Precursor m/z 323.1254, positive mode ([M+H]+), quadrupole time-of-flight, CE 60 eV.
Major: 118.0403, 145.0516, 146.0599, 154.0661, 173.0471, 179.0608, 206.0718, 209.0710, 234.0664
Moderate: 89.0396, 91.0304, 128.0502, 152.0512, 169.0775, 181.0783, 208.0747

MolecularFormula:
C16H14N6O2
2D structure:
Cc1ccc(C(N)=O)cc1NC(=O)c1ccnc(-n2cncn2)c1
